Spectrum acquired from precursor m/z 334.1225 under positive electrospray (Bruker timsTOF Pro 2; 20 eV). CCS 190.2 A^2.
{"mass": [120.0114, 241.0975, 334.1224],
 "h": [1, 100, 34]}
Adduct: [M+H]+
Formula: C16H19N3O3S
Precursor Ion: C16H20N3O3S+
Smiles: CS(C)(=O)=NC(=O)c1ccc(NC(=O)C2(C#N)CCCC2)cc1
